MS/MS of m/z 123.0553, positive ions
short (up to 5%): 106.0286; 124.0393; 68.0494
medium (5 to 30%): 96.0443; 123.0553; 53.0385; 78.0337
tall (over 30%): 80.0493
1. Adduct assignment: [M+H]+
2. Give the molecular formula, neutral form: C6H6N2O
3. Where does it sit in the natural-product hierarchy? Alkaloids / Nicotinic acid alkaloids
4. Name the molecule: nicotinamide
5. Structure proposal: c1(C(N)=O)cccnc1
6. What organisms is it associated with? Homo sapiens, Crocus sativus, Mus musculus, Mallotus japonicus and 2 more
7. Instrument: Orbitrap ID-X
8. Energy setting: NCE 45%
